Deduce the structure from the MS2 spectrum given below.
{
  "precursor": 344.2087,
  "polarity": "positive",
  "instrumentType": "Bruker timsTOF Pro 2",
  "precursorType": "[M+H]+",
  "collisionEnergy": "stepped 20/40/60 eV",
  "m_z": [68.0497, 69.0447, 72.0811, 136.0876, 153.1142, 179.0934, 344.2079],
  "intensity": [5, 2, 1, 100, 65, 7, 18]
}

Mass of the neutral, [M+H]+ basis: 344.2087 - 1.0073 = 343.2014 Da
Mass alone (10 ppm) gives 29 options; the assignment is C18H25N5O2, error +1.7 ppm, RDBE 9.
Which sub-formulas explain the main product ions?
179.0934 C8H11N4O+, loss of C10H15NO
153.1142 C7H13N4+, loss of C11H13NO2
136.0876 C7H10N3+, loss of C11H16N2O2
68.0497 C4H6N+, loss of C14H20N4O2
Each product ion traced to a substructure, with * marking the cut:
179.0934 *C(=O)NC1CCCn2nc(C)nc21
153.1142 *NC1CCCn2nc(C)nc21
136.0876 *C1CCCn2nc(C)nc21
68.0497 *NC(C)C(*)C
Pretty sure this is 3-{2-methyl-5H,6H,7H,8H-[1,2,4]triazolo[1,5-a]pyridin-8-yl}-1-(3-phenoxybutan-2-yl)urea, C18H25N5O2, SMILES Cc1nc2n(n1)CCCC2NC(=O)NC(C)C(C)Oc1ccccc1.
